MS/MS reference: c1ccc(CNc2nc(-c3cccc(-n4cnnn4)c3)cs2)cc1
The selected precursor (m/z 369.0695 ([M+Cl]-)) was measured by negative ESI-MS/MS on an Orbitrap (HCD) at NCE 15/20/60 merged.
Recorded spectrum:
142.040(779),323.096(440),333.092(999) C17H13N6S-
